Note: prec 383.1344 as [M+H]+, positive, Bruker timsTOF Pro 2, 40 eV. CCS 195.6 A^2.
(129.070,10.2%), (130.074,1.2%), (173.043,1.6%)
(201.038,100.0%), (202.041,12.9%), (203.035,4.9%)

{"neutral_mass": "382.1264", "candidate_formulas": "C20H19FN4OS (+2.0 ppm), C16H24F2O6S (+2.5 ppm), C18H29Cl2FOS (-7.6 ppm), C20H16F2N4O2 (+7.8 ppm); 136 CHNOPSFCl formulas within 10 ppm", "formula": "C20H19FN4OS", "rdbe": "13", "smiles": "Cc1cc(C(=O)N2CCN(c3ncc(F)cn3)CC2)sc1-c1ccccc1"}
